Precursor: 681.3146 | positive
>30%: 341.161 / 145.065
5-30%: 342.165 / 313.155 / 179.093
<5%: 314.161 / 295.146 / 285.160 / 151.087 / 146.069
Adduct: [2M+H]+
Neutral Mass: 340.1535
Formula: C18H20N4O3
Fragments: 341.161 C18H21N4O3+; 179.093 C8H11N4O+; 145.065 C10H9O+
Groups: carboxylic acid; amide; benzene ring
Smiles: O=C(NC1CC(C(=O)O)CC1n1ccnn1)c1ccc2c(c1)CCC2
Instrument: Bruker timsTOF Pro 2
Collision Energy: 40 eV
Ccs: 252.6
